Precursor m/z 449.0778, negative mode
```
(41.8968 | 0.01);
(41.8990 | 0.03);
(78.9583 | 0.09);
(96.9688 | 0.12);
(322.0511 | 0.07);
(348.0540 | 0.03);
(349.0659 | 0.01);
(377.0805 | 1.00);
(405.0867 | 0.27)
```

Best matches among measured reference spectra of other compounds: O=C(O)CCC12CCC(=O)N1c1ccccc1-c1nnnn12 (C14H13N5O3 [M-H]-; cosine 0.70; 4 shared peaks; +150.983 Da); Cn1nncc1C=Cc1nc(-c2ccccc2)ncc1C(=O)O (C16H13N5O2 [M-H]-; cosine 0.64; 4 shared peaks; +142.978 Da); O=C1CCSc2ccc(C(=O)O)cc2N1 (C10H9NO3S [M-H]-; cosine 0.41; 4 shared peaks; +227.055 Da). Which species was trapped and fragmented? [M-H]-. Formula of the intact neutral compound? C17H16FN6O6P. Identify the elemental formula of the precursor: C17H15FN6O6P-. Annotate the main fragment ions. 405.0867 C16H15FN6O4P-. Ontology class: Phenylpyridines. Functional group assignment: phosphate, carbamate, benzene ring, pyridine, aryl fluoride. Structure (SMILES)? Cn1nnc(-c2ccc(-c3ccc(N4CC(COP(=O)(O)O)OC4=O)cc3F)cn2)n1. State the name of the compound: Tedizolid phosphate. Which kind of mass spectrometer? Orbitrap ID-X. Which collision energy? 20% (normalized).
